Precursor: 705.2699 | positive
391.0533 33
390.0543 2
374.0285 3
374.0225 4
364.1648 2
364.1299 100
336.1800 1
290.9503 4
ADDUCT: [2M+Na]+
NEUTRAL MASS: 341.1409
FORMULA: C15H23N3O4S
FRAGMENTS: 364.1299 C15H23N3NaO4S+
INSTRUMENT: Bruker timsTOF Pro 2
COLLISION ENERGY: 40 eV
CCS: 249.8
